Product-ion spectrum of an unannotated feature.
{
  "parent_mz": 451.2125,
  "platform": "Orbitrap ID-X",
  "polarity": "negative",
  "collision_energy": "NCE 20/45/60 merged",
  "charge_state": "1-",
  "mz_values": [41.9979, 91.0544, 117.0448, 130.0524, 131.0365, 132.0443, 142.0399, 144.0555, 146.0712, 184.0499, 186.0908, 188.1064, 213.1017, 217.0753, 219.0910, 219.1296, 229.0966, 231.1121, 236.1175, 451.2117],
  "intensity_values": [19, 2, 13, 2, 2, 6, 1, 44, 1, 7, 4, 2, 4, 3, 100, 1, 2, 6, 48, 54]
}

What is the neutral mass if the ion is [M-H]-? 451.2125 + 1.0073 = 452.2198 Da.
5 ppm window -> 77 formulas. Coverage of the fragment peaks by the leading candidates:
C21H25FN10O +0.2 ppm, 96%
C23H28F4N4O -0.3 ppm, 96%
C14H33N10O3PS +0.5 ppm, 94%
C18H26F2N10O2 -2.3 ppm, 99%
C28H28N4O2 -3.2 ppm, 99%
Result: C28H28N4O2 (-3.2 ppm, RDBE 17). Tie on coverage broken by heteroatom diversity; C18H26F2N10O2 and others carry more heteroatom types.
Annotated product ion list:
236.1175 C15H14N3-, loss of C13H13NO2
219.0910 C15H11N2-, loss of C13H16N2O2
144.0555 C8H6N3-, loss of C20H21NO2
117.0448 C7H5N2-, loss of C21H22N2O2
41.9979 CNO-, loss of C27H27N3O; cyanate
In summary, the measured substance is CC(C)C(C(=O)NC(Cc1ccccc1)c1nc2ccccc2[nH]1)N1Cc2ccccc2C1=O, of composition C28H28N4O2.
